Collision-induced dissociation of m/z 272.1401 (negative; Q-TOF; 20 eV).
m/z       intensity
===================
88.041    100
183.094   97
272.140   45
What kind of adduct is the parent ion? [M-H]-
Give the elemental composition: C15H19N3O2
What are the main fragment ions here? 183.094 C12H11N2-, 88.041 C3H6NO2-
Canonical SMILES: c1ccccc1-c1c[nH]c(C(CC)NC(=O)COC)n1
